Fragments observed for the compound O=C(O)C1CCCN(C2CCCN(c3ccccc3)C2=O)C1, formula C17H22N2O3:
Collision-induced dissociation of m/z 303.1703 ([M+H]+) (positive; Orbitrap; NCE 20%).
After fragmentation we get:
- dominant (> 30 %): 303.1704 [C17H23N2O3+]	146.0964 [C10H12N+]
- intermediate (5–30 %): 285.1600 [C17H21N2O2+]	182.1176 [C10H16NO2+]
- minor (≤ 5 %): 148.1122 [C10H14N+]	275.1755 [C16H23N2O2+]
